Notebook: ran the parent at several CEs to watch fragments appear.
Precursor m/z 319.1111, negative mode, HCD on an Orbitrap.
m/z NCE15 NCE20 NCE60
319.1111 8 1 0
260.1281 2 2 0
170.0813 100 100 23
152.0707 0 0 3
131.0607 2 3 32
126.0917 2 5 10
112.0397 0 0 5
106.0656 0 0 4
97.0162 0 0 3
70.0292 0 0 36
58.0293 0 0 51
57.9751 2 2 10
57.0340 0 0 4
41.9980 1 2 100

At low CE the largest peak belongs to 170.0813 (C8H12NO3-); by high CE, 41.9980 (CNO-) is largest.
1. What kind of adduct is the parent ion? [M-H]-
2. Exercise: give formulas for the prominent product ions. 170.0813 C8H12NO3-, 70.0292 C3H4NO-, 58.0293 C2H4NO-, 41.9980 CNO-
3. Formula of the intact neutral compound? C16H20N2O3S
4. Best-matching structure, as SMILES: Cc1cccc(NC(=S)NC(=O)CC2CC(C)(C)OC2=O)c1
5. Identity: N-[(5,5-dimethyl-2-oxotetrahydrofuran-3-yl)acetyl]-N'-(3-methylphenyl)thiourea
